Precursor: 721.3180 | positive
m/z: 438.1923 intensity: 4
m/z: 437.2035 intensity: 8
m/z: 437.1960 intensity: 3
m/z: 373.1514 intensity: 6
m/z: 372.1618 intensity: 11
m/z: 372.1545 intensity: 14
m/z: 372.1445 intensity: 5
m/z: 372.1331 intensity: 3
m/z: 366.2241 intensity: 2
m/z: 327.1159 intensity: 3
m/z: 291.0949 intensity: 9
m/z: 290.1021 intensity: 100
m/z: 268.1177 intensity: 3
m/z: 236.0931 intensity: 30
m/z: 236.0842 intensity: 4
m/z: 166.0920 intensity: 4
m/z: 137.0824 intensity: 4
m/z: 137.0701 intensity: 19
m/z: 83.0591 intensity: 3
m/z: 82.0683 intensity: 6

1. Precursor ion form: [2M+Na]+
2. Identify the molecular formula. C18H19N7O
3. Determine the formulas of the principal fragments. 372.1545 C18H19N7NaO+, 290.1021 C14H13N5NaO+, 236.0931 C13H10N5+, 137.0824 C6H9N4+
4. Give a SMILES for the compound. Cc1cnn(CCc2nc(-c3ccc(-n4nc(C)cc4C)nc3)no2)c1
5. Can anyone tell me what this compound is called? 2-(3,5-dimethyl-1H-pyrazol-1-yl)-5-{5-[2-(4-methyl-1H-pyrazol-1-yl)ethyl]-1,2,4-oxadiazol-3-yl}pyridine
6. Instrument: Bruker timsTOF Pro 2
7. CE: 60 eV
8. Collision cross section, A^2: 263.0
